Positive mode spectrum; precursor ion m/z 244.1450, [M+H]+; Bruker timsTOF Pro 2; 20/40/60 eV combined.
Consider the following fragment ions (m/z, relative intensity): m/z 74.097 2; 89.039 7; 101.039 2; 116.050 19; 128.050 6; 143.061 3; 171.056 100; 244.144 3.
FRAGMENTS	171.056 C10H7N2O+, 128.050 C9H6N+
NEUTRAL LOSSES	C4H11N (diethylamine) to 171.056
FORMULA	C14H17N3O
GROUPS	urea; benzene ring; pyridine
SMILES	CCN(CC)C(=O)Nc1cnc2ccccc2c1
